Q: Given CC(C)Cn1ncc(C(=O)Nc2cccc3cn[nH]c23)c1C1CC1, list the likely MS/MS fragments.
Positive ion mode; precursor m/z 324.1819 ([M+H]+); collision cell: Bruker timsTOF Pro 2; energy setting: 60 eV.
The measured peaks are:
w (0-5%): [81.046 / 90.034 [C6H4N+] / 92.038 / 105.045 [C6H5N2+] / 108.045 / 163.124 [C10H15N2+]]
m (5-30%): [117.046 [C7H5N2+] / 134.072 [C7H8N3+]]
s (30-100%): [80.050 / 107.061 [C6H7N2+] / 135.057 [C7H7N2O+]]
CCS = 191.3
